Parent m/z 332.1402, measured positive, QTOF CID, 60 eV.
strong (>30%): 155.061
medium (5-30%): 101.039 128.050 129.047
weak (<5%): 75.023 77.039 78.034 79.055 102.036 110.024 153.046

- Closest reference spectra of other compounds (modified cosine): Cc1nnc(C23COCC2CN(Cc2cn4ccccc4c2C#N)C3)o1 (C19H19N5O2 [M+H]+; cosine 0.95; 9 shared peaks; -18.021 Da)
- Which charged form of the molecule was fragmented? [M+H]+
- Which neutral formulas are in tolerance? C20H17N3O2 (+2.6 ppm), C11H24Cl2FN5O (-3.8 ppm), C14H25ClF3NS (-5.8 ppm); 57 CHNOPSFCl formulas within 10 ppm
- From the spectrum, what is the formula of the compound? C20H17N3O2
- formula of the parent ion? C20H18N3O2+
- Major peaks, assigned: 155.061 C10H7N2+, 128.050 C9H6N+, 102.036 C7H4N+, 101.039 C8H5+, 77.039 C6H5+
- Functional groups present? imide, nitrile, pyridine
- Record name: 2-({3,5-dioxo-4-azatricyclo[5.2.2.0,2,6]undec-8-en-4-yl}methyl)indolizine-1-carbonitrile
- Identify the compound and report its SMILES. C12C=CC(CC1)C1C(=O)N(Cc3cn4ccccc4c3C#N)C(=O)C21
